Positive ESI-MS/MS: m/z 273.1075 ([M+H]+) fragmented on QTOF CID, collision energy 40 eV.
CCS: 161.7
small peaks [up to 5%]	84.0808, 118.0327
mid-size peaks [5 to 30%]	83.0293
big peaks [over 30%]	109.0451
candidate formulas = C13H21O2PS (+0.9 ppm), C12H14F6 (+0.9 ppm), C12H17FN2O2S (+2.7 ppm), C14H15F3O2 (-8.1 ppm); 29 CHNOPSFCl formulas within 10 ppm
formula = C12H17FN2O2S
fragments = 118.0327 C4H8NOS+, 109.0451 C7H6F+
diagnostic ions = 109.0451 = fluorobenzyl; 84.0808 = tetrahydropyridinium (piperidine type)
rdbe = 5
groups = primary amine, sulfonamide, benzene ring, piperidine, aryl fluoride
smiles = NC1CCCN(S(=O)(=O)Cc2ccc(F)cc2)C1
name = 1-[(4-fluorophenyl)methanesulfonyl]piperidin-3-amine
